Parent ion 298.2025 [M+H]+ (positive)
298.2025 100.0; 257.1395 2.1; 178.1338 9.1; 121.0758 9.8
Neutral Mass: 297.1953
Formula: C17H23N5
Fragments: 178.1338 C10H16N3+, 121.0758 C7H9N2+
Smiles: CCc1cc(CC)nc(N2CCN(c3ccccn3)CC2)n1
Instrument: Orbitrap ID-X
Collision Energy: NCE 15
